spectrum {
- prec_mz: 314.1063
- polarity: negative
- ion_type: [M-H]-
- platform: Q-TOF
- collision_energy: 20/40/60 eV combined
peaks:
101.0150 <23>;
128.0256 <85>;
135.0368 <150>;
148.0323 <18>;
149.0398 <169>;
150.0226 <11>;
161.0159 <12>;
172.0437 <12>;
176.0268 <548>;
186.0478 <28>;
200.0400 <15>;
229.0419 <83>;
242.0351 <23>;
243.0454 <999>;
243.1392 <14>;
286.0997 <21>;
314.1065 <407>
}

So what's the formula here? C15H14FN5O2. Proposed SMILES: CC(C)n1nnnc1-c1ccc(NC(=O)c2ccoc2)cc1F.
